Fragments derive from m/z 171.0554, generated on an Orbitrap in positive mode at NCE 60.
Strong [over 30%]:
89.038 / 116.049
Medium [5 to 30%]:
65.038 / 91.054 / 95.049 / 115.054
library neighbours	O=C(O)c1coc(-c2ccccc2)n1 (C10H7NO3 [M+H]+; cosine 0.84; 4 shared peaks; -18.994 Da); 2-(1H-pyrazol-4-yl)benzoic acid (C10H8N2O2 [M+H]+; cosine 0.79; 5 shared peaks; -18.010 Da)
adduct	[M+H-H2O]+
candidate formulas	C10H8N2O2 (+0.6 ppm), C7H12ClF3 (+3.9 ppm), C5H11F3N2S (-4.3 ppm)
formula	C10H8N2O2
smiles	O=C(O)c1cc(-c2ccccc2)n[nH]1
name	3-phenyl-1H-pyrazole-5-carboxylic acid
